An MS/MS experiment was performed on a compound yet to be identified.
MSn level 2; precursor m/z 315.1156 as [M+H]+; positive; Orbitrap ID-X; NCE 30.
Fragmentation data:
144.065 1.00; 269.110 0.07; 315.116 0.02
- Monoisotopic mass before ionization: 314.1078
- Provide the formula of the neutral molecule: C14H16F2N2O4
- Ring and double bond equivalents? 7
- In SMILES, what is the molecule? O=C(CC(C(=O)O)N1CCOCC1)Nc1ccc(F)cc1F
